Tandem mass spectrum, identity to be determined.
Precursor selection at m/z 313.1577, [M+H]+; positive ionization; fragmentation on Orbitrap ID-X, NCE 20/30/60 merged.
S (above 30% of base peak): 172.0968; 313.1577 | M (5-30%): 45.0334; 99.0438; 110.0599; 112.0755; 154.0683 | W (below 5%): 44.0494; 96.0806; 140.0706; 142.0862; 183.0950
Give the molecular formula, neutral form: C15H24N2O3S. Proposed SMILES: s1cc(C(C)(C)C)nc1CN1CCC(OC)(C(=O)O)CC1.
